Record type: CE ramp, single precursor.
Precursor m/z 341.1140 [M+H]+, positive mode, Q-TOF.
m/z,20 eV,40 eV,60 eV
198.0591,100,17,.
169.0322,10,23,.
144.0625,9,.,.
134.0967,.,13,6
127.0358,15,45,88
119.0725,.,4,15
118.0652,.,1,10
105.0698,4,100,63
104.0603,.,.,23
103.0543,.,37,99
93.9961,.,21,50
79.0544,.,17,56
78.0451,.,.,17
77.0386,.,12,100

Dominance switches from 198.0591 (C9H12NO2S+) to 77.0386 (C6H5+) across the collision energy range.
1. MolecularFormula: C16H18F2N2O2S
2. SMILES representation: CNS(=O)(=O)c1cccc(C(C)NCc2ccc(F)c(F)c2)c1
